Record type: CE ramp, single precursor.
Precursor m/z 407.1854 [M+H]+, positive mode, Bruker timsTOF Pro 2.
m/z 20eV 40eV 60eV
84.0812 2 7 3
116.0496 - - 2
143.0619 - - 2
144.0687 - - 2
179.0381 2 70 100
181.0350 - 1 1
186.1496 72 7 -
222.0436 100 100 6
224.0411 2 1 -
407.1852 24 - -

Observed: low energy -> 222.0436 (C10H9ClN3O+) base peak; high energy -> 179.0381 (C9H8ClN2+) base peak.
- Note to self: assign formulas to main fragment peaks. 222.0436 C10H9ClN3O+, 186.1496 C10H20NO2+, 179.0381 C9H8ClN2+
- Based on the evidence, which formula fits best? C20H27ClN4O3
- Output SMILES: Cn1c(CNC(=O)N2CCC(OCC3CCOC3)CC2)nc2cccc(Cl)c21
- What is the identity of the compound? N-[(7-chloro-1-methyl-1H-1,3-benzodiazol-2-yl)methyl]-4-[(oxolan-3-yl)methoxy]piperidine-1-carboxamide
